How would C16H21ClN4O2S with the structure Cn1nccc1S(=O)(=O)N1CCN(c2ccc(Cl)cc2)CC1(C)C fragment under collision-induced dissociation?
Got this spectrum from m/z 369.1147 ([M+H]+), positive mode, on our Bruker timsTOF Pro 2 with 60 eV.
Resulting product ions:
Big peaks (>30%) at m/z 97.040; 145.007 [C4H5N2O2S+]; 154.043 [C6H8N3S+].
Mid-size peaks (5-30%) at m/z 111.001; 118.066 [C8H8N+]; 119.073 [C8H9N+]; 130.066 [C9H8N+]; 131.073 [C9H9N+]; 132.082 [C9H10N+]; 138.011 [C7H5ClN+]; 139.019; 140.027 [C7H7ClN+]; 144.081 [C10H10N+]; 158.098 [C11H12N+]; 166.043 [C7H8N3S+]; 194.074 [C9H12N3S+].
